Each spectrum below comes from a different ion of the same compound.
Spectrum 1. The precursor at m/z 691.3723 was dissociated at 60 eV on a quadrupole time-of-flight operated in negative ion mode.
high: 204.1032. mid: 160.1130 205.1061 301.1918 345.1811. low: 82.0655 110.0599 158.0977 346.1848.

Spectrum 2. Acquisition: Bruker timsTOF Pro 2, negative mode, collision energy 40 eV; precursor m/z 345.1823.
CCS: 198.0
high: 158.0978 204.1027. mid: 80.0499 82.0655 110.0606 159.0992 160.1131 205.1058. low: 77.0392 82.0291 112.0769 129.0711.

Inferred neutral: 346.1898 from 691.3723 as [2M-H]-, 346.1896 from 345.1823 as [M-H]-
{"formula": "C19H26N2O4", "fragments": "from the [2M-H]- precursor, 345.1811 C19H25N2O4-, 301.1918 C18H25N2O2-, 204.1032 C12H14NO2-, 160.1130 C11H14N-, 158.0977 C11H12N-", "name": "2-(1-{[2-(oxolan-3-yl)ethyl]carbamoyl}piperidin-4-yl)benzoic acid", "smiles": "O=C(O)c1ccccc1C1CCN(C(=O)NCCC2CCOC2)CC1"}
